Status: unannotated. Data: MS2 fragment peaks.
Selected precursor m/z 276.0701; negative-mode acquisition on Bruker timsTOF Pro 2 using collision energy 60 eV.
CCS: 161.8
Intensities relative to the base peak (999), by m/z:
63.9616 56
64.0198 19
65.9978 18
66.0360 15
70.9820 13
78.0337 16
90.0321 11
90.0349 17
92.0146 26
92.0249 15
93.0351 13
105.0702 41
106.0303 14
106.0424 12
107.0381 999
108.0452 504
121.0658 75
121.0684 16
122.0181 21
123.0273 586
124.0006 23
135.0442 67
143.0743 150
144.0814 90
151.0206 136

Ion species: [M-H]-. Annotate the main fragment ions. 123.0273 C7H7S-; 108.0452 C6H6NO-; 107.0381 C6H5NO-. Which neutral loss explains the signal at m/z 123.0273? C7H7NO3. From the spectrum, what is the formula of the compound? C14H15NO3S. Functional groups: phenol, aniline nitrogen, sulfonamide, benzene ring. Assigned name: N-(3-hydroxyphenyl)-2,5-dimethylbenzene-1-sulfonamide. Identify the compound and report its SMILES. Cc1ccc(C)c(S(=O)(=O)Nc2cccc(O)c2)c1.
